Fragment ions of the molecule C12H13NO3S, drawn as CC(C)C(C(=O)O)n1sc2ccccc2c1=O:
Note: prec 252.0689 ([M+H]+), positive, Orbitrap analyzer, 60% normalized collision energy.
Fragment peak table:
53.038	5
55.054	100
59.049	5
105.033	2
109.010	9
137.005	2
152.016	33
164.016	5
